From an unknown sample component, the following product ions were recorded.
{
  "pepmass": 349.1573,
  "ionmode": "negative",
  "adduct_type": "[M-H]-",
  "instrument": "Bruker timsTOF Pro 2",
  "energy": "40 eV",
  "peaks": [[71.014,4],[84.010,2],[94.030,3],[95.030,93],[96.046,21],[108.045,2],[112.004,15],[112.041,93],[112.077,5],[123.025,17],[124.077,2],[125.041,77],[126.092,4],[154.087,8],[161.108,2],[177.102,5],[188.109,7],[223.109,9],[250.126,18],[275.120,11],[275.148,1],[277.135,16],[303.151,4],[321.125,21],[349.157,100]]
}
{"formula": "C18H23FN2O4", "smiles": "O=C(O)C1CCC(C(=O)N2CCC(OCc3ccc(F)cc3)CC2)N1"}
